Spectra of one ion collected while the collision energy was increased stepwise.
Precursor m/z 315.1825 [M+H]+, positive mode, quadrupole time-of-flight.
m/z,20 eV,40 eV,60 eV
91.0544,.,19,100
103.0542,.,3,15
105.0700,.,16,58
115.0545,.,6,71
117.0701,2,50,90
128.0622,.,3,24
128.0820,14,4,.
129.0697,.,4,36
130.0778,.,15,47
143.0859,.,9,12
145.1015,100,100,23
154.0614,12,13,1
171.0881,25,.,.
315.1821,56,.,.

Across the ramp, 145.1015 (C11H13+) is the base peak at the low end and 91.0544 (C7H7+) at the high end.
1. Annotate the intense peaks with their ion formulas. 171.0881 C6H11N4O2+; 154.0614 C6H8N3O2+; 145.1015 C11H13+; 143.0859 C11H11+; 130.0778 C10H10+; 129.0697 C10H9+; 128.0820 C5H10N3O+; 128.0622 C10H8+
2. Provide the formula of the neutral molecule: C17H22N4O2
3. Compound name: 3-(3-methoxy-1-methyl-1H-pyrazol-4-yl)-1-{6,7,8,9-tetrahydro-5H-benzo[7]annulen-6-yl}urea
4. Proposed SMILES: COc1nn(C)cc1NC(=O)NC1CCCc2ccccc2C1
